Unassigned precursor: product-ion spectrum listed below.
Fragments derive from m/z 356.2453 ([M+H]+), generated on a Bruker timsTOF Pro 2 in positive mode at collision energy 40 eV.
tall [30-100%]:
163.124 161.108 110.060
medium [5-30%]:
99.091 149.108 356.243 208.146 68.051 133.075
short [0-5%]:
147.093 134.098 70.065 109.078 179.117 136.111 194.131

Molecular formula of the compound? C20H29N5O. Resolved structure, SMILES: n1(CC)cc(C2OCCCC2NCc2ccc(N3CCCC3)nc2)cn1.
